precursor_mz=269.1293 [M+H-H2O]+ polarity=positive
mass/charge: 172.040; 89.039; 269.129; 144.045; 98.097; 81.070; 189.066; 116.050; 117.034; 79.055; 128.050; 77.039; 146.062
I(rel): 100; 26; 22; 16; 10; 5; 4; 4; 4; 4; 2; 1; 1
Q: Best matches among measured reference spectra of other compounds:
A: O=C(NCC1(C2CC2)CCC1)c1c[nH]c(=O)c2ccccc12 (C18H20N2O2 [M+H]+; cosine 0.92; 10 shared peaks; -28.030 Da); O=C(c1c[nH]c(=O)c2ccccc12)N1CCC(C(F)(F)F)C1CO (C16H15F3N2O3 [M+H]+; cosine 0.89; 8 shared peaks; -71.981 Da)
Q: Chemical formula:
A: C16H18N2O3
Q: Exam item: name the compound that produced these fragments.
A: N-[(1-hydroxycyclopentyl)methyl]-1-oxo-1,2-dihydroisoquinoline-4-carboxamide
Q: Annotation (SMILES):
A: O=C(NCC1(O)CCCC1)c1c[nH]c(=O)c2ccccc12
Q: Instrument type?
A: Bruker timsTOF Pro 2
Q: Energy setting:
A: 20/40/60 eV combined
Q: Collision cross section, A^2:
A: 168.4
